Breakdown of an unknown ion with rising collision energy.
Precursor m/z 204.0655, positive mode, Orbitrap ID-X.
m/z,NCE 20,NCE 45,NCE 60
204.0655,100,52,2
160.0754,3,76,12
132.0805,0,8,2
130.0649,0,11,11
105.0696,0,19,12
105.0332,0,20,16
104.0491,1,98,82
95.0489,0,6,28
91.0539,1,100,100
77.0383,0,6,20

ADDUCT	[M+H]+
FORMULA	C11H9NO3
SMILES	Cc1nc(-c2ccccc2)oc1C(=O)O
